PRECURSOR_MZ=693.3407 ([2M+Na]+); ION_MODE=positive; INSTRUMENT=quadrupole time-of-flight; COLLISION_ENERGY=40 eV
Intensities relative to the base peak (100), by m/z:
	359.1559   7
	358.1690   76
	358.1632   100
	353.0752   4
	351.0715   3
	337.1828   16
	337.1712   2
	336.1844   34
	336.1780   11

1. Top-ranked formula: C19H21N5O
